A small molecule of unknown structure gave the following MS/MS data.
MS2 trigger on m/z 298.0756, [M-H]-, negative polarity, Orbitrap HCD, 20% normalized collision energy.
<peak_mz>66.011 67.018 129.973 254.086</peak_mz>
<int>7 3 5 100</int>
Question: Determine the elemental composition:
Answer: C13H17NO5S
Question: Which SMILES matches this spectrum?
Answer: CC(C1CC1)N(C1CC1)S(=O)(=O)c1occc1C(=O)O
